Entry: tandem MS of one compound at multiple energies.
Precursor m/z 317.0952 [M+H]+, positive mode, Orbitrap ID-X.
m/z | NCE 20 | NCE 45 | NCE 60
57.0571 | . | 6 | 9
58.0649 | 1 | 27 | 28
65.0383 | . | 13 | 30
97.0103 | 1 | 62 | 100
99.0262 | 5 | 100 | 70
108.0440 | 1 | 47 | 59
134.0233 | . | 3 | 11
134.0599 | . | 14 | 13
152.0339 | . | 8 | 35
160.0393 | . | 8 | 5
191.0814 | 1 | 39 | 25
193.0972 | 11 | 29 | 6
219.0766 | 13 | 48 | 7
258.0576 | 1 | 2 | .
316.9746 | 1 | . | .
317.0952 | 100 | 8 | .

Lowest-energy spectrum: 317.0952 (C16H17N2O3S+) on top. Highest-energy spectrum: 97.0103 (C5H5S+) on top.
Major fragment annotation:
219.0766 C11H11N2O3+; 193.0972 C10H13N2O2+; 191.0814 C10H11N2O2+; 134.0599 C8H8NO+; 134.0233 C7H4NO2+; 108.0440 C6H6NO+; 99.0262 C5H7S+; 97.0103 C5H5S+
So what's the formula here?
C16H16N2O3S
Write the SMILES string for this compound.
CN1CCOc2ccc(NC(=O)Cc3cccs3)cc2C1=O
